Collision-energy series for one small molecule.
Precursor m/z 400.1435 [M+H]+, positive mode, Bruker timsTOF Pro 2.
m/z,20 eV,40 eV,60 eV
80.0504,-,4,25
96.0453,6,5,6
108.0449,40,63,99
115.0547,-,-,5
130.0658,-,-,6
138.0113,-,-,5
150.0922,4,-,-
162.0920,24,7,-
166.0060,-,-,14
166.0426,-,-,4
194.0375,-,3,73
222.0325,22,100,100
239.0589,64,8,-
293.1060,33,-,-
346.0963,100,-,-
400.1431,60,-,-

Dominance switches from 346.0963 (C17H17ClN3O3+) to 222.0325 (C11H9ClNO2+) across the collision energy range.
Question: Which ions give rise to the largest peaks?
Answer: 346.0963 C17H17ClN3O3+, 239.0589 C11H12ClN2O2+, 222.0325 C11H9ClNO2+, 194.0375 C10H9ClNO+, 166.0060 C8H5ClNO+, 162.0920 C10H12NO+, 108.0449 C6H6NO+, 80.0504 C5H6N+
Question: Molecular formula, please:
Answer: C21H22ClN3O3
Question: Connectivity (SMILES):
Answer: O=C(NCc1ccc(OCC2CC2)nc1)c1cc(N2CCCC2=O)ccc1Cl
